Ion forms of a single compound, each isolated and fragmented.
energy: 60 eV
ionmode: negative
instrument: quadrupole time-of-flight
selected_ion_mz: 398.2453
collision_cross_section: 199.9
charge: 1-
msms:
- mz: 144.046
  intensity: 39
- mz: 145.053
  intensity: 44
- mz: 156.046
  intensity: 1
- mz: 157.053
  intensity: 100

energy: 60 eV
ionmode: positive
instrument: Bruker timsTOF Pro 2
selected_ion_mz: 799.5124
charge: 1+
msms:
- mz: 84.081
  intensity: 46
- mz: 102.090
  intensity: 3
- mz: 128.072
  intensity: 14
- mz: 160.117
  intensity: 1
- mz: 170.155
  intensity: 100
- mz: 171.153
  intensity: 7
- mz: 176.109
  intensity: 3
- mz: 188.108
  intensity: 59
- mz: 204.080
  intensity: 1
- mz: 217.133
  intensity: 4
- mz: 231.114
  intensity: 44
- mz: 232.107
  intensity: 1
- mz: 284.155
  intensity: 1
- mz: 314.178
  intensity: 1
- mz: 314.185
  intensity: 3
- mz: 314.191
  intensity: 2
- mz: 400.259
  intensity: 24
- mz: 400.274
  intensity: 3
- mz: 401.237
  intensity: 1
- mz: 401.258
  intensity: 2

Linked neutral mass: 399.2526 from 398.2453 as [M-H]-; 399.2526 from 799.5124 as [2M+H]+
Q: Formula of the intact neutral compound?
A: C23H33N3O3
Q: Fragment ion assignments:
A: from the [M-H]- precursor, 157.053 C10H7NO-, 145.053 C9H7NO-, 144.046 C9H6NO-
Q: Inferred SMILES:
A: CCOc1cccc2[nH]cc(CCNC(=O)N3CCC(OC4CCCC4)CC3)c12
